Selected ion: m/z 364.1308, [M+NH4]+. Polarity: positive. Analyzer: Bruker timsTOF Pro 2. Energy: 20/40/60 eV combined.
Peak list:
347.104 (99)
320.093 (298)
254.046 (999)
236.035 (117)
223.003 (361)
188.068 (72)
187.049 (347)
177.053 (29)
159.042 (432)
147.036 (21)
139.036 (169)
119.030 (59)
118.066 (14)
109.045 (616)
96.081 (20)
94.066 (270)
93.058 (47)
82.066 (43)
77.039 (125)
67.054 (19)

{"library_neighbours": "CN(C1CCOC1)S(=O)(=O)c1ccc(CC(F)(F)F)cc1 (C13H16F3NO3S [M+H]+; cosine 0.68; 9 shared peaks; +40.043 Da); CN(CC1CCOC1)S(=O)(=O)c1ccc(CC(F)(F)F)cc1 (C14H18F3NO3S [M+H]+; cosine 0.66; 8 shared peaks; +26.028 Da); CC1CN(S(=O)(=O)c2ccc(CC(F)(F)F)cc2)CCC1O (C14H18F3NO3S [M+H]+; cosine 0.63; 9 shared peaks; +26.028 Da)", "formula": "C15H17F3N2O2S", "groups": "nitrile, sulfonamide, benzene ring, trifluoromethyl", "smiles": "CN(C(C)(C#N)C1CC1)S(=O)(=O)c1ccc(CC(F)(F)F)cc1"}
